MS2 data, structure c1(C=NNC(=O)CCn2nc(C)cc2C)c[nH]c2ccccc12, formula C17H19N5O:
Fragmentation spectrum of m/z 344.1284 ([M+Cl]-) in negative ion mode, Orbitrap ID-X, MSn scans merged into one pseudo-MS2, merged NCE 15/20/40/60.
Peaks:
41.9983; 210 "CNO-" / 65.0144; 114 "C3HN2-" / 70.0297; 20 "C3H4NO-" / 95.0250; 41 "C4H3N2O-" / 95.0614; 395 "C5H7N2-" / 116.0505; 155 "C8H6N-" / 141.0457; 999 "C9H5N2-" / 143.0613; 374 "C9H7N2-" / 158.0721; 40 "C9H8N3-" / 166.0985; 21 "C8H12N3O-" / 212.0827; 316 "C12H10N3O-" / 308.1517; 824 "C17H18N5O-"
